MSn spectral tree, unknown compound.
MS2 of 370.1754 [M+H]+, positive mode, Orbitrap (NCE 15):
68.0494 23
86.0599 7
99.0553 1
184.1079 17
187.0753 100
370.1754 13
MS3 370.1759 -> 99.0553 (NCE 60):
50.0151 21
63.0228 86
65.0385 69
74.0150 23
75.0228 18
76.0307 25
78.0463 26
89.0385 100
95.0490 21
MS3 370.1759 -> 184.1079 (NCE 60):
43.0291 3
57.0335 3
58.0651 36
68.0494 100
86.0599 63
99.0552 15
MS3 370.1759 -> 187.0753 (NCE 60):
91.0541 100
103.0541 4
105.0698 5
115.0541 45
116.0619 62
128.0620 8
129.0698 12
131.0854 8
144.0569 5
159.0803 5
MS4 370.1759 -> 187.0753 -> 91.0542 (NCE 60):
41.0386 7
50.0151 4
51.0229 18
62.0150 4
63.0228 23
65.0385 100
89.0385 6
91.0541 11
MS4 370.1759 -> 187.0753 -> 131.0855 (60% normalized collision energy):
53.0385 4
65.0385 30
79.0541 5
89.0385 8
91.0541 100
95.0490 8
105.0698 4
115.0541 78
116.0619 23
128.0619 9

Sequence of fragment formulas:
C20H24N3O4+ -(C16H17NO3)-> C4H7N2O+
C20H24N3O4+ -(C12H10O2)-> C8H14N3O2+
C20H24N3O4+ -(C8H13N3O2)-> C12H11O2+ -(C2O2)-> C10H11+
{"formula": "C20H23N3O4", "smiles": "CCc1nnc(C2CC(O)CN2C(=O)Cc2coc3cc(C)c(C)cc23)o1"}
